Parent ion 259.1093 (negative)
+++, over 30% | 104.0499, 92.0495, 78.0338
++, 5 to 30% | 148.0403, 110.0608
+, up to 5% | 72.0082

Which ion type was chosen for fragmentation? [M-H]-
Possible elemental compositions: C14H16N2O3 (+1.9 ppm), C11H20ClF3O (+4.2 ppm), C9H17ClN6O (+5.1 ppm), C7H13FN8O2 (+7.8 ppm); 18 CHNOPSFCl formulas within 10 ppm
Molecular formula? C14H16N2O3
What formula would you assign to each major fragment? 148.0403 C8H6NO2-; 110.0608 C6H8NO-; 104.0499 C7H6N-; 92.0495 C6H6N-; 78.0338 C5H4N-
Single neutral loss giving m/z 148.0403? C6H9NO
Suggested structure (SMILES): O=C(NC(Cc1ccncc1)C(=O)O)C1CC=CC1
MS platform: Bruker timsTOF Pro 2
Which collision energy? 40 eV
Collision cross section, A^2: 161.7
